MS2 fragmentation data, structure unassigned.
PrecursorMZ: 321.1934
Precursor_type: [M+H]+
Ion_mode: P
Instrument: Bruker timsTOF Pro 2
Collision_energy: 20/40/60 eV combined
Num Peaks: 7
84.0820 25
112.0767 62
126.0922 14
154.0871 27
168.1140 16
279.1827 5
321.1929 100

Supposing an [M+H]+ ion, M works out to 321.1934 - 1.0073 = 320.1861 Da.
20 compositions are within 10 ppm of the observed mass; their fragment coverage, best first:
C13H25FN4O4 +0.4 ppm, 100%
C14H29N2O4P -1.2 ppm, 100%
C9H24N10OS +1.9 ppm, 100%
C16H24N4O3 +4.0 ppm, 100%
Parsimony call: C16H24N4O3 (+4.0 ppm, RDBE 7) beats C13H25FN4O4, which covers the fragments equally but needs more heteroatom kinds.
Peak-by-peak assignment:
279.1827 C14H23N4O2+, loss of ketene (C2H2O)
168.1140 C8H14N3O+, loss of C8H11NO2
154.0871 C8H12NO2+, loss of C8H13N3O
126.0922 C7H12NO+, loss of C9H13N3O2
112.0767 C6H10NO+, loss of C10H15N3O2
84.0820 C5H10N+, loss of C11H15N3O3; tetrahydropyridinium (piperidine type)
Solution: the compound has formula C16H24N4O3 and SMILES CC(=O)N1CCCC(C(=O)N2CCC(c3nc(C)no3)CC2)C1.
